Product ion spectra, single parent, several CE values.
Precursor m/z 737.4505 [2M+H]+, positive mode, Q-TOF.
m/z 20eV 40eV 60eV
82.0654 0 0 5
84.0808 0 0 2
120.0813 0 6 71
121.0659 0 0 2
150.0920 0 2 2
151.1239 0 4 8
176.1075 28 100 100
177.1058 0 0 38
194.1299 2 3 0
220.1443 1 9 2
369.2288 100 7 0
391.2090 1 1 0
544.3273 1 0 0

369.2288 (C21H29N4O2+) dominates at low energy and 176.1075 (C11H14NO+) at high energy.
Fragments	369.2288 C21H29N4O2+; 176.1075 C11H14NO+; 120.0813 C8H10N+
Formula	C21H28N4O2
Smiles	CCC(=O)Nc1ccc(C(C)NC(=O)N2CCC(n3cccc3)CC2)cc1
